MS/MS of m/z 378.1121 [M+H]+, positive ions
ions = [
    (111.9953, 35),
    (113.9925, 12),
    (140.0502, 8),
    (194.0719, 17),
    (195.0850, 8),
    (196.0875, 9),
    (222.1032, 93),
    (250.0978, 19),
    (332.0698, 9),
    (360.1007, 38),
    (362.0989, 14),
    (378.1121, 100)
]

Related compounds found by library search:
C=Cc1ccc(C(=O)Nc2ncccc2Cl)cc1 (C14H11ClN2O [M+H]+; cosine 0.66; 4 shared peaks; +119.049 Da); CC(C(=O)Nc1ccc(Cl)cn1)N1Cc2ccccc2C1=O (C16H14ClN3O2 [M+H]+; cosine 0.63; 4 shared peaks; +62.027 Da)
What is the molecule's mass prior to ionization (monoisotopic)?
377.1043
Which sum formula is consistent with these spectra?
C20H16ClN5O
Main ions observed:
360.1007 C20H15ClN5+; 222.1032 C14H12N3+; 111.9953 C5H3ClN+
So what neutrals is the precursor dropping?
H2O (water) to 360.1007
Does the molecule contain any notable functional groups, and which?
amide, benzene ring, pyridine, pyrazole, aryl chloride
Predicted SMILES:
CCn1ncc2c(C(=O)Nc3ccc(Cl)cn3)cc(-c3ccccc3)nc21
Record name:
N-(5-chloropyridin-2-yl)-1-ethyl-6-phenyl-1H-pyrazolo[3,4-b]pyridine-4-carboxamide
Instrument:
Bruker timsTOF Pro 2
CE:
20/40/60 eV combined
Collision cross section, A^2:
197.0
